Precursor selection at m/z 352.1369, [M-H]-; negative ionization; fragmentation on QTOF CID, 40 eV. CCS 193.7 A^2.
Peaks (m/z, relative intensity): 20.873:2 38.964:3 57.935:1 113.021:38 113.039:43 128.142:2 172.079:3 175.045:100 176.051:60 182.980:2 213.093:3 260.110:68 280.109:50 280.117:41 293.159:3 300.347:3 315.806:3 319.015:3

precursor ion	C18H20F2NO4-
fragments	280.117 C15H16F2NO2-; 113.039 C9H5-; 113.021 C6H3F2-
formula	C18H21F2NO4
groups	carboxylic acid; amide; benzene ring; aryl fluoride
smiles	O=C(O)CCN(CC1CCCO1)C(=O)C1CC1c1cccc(F)c1F
name	3-{1-[2-(2,3-difluorophenyl)cyclopropyl]-N-[(oxolan-2-yl)methyl]formamido}propanoic acid
